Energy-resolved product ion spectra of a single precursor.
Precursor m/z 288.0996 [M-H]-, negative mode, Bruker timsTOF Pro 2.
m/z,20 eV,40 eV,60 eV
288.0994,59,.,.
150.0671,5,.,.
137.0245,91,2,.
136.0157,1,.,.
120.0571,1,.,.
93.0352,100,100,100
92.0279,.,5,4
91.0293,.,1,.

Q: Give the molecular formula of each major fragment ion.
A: 137.0245 C7H5O3-; 93.0352 C6H5O-
Q: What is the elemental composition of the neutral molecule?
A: C14H15N3O4
Q: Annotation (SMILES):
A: Cn1cc(C(=O)NCCOc2ccc(C(=O)O)cc2)cn1
